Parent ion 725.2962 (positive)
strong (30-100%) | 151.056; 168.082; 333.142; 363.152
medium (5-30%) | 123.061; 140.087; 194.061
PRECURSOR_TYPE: [2M+H]+. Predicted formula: C19H20F2N2O3. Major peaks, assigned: 168.082 C9H11FNO+, 151.056 C9H8FO+, 140.087 C8H11FN+. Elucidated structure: O=C(NCCc1ccccc1F)NCCc1cc(F)cc2c1OCOC2. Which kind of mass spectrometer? Bruker timsTOF Pro 2. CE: 20/40/60 eV combined. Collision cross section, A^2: 255.7.
